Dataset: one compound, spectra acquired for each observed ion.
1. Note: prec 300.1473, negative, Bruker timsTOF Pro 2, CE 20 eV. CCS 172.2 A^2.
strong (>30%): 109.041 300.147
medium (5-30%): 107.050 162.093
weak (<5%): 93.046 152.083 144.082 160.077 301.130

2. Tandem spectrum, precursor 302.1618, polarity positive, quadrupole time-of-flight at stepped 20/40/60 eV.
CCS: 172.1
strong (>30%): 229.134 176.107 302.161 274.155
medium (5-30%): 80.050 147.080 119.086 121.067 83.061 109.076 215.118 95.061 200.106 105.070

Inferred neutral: 301.1546 from 300.1473 as [M-H]-; 301.1545 from 302.1618 as [M+H]+
Which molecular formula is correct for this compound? C15H19N5O2. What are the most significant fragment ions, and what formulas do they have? from the [M+H]+ precursor, 176.107 C11H14NO+; 147.080 C10H11O+; 119.086 C9H11+; 105.070 C8H9+. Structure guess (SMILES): n1(CC(N)=O)cc(CN2CCOc3ccc(C)cc3C2)nn1. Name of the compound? 2-{4-[(7-methyl-2,3,4,5-tetrahydro-1,4-benzoxazepin-4-yl)methyl]-1H-1,2,3-triazol-1-yl}acetamide.
